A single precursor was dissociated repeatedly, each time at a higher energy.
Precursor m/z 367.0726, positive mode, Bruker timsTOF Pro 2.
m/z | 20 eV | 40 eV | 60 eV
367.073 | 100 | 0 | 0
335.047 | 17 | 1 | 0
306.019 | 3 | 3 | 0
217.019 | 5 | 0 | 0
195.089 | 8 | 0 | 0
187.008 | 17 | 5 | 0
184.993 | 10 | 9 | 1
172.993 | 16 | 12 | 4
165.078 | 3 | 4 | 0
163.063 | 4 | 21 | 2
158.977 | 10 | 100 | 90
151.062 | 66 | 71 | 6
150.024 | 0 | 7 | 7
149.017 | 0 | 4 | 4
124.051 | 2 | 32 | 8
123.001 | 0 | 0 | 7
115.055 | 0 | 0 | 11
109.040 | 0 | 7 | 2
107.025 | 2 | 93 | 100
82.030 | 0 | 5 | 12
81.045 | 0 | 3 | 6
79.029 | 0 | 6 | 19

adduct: [M+H]+
fragments: 335.047 C15H13Cl2N4O+; 187.008 C9H9Cl2+; 172.993 C8H7Cl2+; 158.977 C7H5Cl2+
formula: C16H16Cl2N4O2
smiles: COCCC(Nc1ncnc2onc(C)c12)c1ccc(Cl)c(Cl)c1
